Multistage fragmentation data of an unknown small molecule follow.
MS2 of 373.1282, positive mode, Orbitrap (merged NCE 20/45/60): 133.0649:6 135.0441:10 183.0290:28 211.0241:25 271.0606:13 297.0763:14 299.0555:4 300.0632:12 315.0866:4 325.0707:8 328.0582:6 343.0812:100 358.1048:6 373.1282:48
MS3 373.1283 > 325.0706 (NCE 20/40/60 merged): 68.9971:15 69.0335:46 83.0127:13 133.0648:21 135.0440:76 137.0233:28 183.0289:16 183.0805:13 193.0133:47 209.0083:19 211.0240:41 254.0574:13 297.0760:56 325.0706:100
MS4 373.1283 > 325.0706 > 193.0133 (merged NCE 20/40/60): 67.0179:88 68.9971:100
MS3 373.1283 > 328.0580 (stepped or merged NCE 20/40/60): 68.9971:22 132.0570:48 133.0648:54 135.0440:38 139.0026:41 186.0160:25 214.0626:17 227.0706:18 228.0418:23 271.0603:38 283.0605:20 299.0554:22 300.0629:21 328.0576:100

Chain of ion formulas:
C20H21O7+ -(C2H8O)-> C18H13O6+
C20H21O7+ -(C3H9)-> C17H12O7+
Ion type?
[M+H]+
Molecular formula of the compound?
C20H20O7
Chemical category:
Flavonoids / O-methylated flavonoids
Which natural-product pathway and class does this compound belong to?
Shikimates and Phenylpropanoids / Flavonoids
Report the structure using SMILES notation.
COc1ccc(-c2cc(=O)c3c(OC)c(OC)c(OC)c(OC)c3o2)cc1
Molecule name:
Tangeretin
Found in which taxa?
Citrus reticulata, Citrus deliciosa, Citrus unshiu, among others
